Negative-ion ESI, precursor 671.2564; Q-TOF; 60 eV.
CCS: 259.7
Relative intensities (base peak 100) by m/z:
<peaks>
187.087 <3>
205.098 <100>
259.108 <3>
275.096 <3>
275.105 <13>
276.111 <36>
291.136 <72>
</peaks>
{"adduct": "[2M-H]-", "formula": "C16H20N2O6", "groups": "carboxylic acid, amide, methoxy, benzene ring", "smiles": "COCC(=O)N1CCc2c(NC(=O)C(C)(OC)C(=O)O)cccc21"}
